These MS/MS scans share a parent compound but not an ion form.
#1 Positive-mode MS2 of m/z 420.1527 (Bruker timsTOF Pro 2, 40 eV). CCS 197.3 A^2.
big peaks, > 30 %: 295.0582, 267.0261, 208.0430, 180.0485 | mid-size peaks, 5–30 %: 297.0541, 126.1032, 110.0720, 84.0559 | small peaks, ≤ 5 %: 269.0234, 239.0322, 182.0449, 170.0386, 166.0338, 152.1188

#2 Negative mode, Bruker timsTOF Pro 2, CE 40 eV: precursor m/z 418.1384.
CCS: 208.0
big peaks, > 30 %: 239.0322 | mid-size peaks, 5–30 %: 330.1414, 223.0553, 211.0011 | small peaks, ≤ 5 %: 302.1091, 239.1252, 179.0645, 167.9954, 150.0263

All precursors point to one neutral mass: 419.1454 from 420.1527 as [M+H]+, 419.1457 from 418.1384 as [M-H]-.
{"formula": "C19H25N5O2S2", "fragments": "from the [M+H]+ precursor, 295.0582 C13H15N2O2S2+, 152.1188 C8H14N3+, 126.1032 C6H12N3+, 110.0720 C5H8N3+, 84.0559 C3H6N3+", "smiles": "CCn1c(SC(C)C(=O)Nc2ccnn2C(C)C)nc2sc(C)c(C)c2c1=O"}
